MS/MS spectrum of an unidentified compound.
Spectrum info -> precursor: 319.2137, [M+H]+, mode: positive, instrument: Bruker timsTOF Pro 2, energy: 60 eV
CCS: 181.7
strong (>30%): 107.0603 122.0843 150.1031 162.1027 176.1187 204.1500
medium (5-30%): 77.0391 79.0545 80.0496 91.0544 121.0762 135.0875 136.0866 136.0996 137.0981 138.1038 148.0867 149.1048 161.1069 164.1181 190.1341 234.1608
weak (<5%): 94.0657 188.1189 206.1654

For [M+H]+ the neutral molecule weighs 319.2137 - 1.0073 = 318.2064.
Formula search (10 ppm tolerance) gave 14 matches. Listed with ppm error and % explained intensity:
C15H31N2O3P -2.5 ppm, 79%
C17H26N4O2 +2.7 ppm, 98%
C10H23FN10O +7.5 ppm, 79%
Fragments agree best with C17H26N4O2, which has 7 rings plus double bonds and a +2.7 ppm error.
Fragments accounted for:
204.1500 C12H18N3+, loss of C5H9NO2
190.1341 C11H16N3+, loss of C6H11NO2
176.1187 C10H14N3+, loss of C7H13NO2
162.1027 C9H12N3+, loss of C8H15NO2
150.1031 C8H12N3+, loss of C9H15NO2
122.0843 C7H10N2+, loss of C10H17N2O2
107.0603 C6H7N2+, loss of C11H20N2O2
Formula C17H26N4O2 - structure CCc1cc(N2CCC(C3OCCC3C(N)=O)CC2)nc(C)n1.
